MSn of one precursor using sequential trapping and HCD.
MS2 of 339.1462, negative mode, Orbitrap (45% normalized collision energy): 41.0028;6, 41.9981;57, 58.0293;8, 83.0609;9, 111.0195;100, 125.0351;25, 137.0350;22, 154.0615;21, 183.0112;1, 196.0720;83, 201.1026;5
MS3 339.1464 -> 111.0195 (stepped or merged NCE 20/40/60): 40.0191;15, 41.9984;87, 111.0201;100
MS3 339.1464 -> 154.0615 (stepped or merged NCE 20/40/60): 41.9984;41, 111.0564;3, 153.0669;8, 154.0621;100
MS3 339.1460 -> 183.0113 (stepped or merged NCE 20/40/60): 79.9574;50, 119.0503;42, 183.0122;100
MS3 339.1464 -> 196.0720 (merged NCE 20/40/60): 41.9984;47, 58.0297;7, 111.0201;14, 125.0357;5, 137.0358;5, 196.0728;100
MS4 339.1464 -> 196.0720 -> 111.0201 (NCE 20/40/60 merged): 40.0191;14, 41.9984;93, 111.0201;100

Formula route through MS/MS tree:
C18H19N4O3- -(C14H16N2O)-> C4H3N2O2-
C18H19N4O3- -(C12H11NO)-> C6H8N3O2-
C18H19N4O3- -(C10H9N)-> C8H10N3O3- -(C4H7NO)-> C4H3N2O2-
Adduct	[M-H]-
Formula	C18H20N4O3
Smiles	Cc1ccc2[nH]cc(CCC(=O)N3CCN4C(=O)NC(=O)C4C3)c2c1
